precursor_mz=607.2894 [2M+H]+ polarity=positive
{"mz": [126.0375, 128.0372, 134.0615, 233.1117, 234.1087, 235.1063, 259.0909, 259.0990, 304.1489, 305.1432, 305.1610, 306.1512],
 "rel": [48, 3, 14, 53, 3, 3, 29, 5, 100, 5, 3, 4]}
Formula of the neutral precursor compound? C16H21N3OS
Parent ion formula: C32H43N6O2S2+
Number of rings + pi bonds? 8
Annotation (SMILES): s1cc(CNc2ccc(C(=O)NCC)cc2C)nc1CC
Instrument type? Bruker timsTOF Pro 2
Collision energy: stepped 20/40/60 eV
